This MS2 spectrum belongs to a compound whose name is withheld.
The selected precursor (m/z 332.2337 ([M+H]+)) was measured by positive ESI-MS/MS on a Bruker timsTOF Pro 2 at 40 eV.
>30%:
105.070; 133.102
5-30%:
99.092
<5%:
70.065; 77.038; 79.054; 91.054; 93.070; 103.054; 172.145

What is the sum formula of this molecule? C19H29N3O2
Moieties: amide, tertiary amine, benzene ring, piperazine
What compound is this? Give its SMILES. CCNC(=O)CN1CCN(C(=O)C(C)(C)c2ccccc2C)CC1
Structure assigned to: N-ethyl-2-{4-[2-methyl-2-(2-methylphenyl)propanoyl]piperazin-1-yl}acetamide
